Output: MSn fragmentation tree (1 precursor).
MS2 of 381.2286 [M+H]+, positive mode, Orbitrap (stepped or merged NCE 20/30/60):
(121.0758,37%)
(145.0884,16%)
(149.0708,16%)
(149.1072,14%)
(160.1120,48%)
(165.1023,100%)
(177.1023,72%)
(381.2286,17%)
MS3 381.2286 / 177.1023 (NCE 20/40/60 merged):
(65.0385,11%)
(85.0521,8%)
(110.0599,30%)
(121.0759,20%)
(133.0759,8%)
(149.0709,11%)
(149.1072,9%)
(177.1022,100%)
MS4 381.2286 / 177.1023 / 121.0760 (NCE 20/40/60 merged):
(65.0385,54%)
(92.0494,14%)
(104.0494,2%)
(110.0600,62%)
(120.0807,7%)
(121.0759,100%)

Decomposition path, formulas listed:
C22H29N4O2+, minus C12H16N2O gives C10H13N2O+, minus C3H4O gives C7H9N2+
Assigned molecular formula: C22H28N4O2. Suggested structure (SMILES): CN(C)c1ccc(C2(C(=O)NCc3cccnc3N3CCOCC3)CC2)cc1.
